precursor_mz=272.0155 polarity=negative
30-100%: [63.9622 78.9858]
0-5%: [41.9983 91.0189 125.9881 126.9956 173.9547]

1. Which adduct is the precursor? [M-H]-
2. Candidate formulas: C11H12ClNO3S (+0.5 ppm), C6H13Cl2N5OS (+3.6 ppm), C6H7ClF3N5O2 (-4.6 ppm); 21 CHNOPSFCl formulas within 5 ppm
3. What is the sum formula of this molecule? C11H12ClNO3S
4. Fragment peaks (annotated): 78.9858 CH3O2S-; 63.9622 O2S-; 41.9983 CNO-
5. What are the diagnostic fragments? 41.9983 = cyanate
6. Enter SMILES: CS(=O)(=O)c1cc(C(=O)NC2CC2)ccc1Cl
7. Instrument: Orbitrap ID-X
8. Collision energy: NCE 60%
